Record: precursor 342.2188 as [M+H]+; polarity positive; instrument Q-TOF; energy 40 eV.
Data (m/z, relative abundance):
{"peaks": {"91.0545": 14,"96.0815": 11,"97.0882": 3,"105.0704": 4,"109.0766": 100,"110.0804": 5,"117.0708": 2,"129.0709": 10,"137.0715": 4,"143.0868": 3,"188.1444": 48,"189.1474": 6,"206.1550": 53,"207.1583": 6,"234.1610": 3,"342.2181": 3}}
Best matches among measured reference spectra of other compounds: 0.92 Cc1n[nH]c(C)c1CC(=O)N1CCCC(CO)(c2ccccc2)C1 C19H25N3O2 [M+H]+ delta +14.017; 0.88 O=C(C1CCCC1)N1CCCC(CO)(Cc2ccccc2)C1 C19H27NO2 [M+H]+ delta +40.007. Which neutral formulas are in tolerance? C14H33Cl2N5 (+0.7 ppm), C12H29ClFN7O (+2.7 ppm), C20H27N3O2 (+3.5 ppm); 28 CHNOPSFCl formulas within 10 ppm. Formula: C20H27N3O2. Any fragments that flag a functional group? 91.0545 = benzyl/tropylium. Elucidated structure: Cc1n[nH]c(C)c1CC(=O)N1CCCC(CO)(Cc2ccccc2)C1.
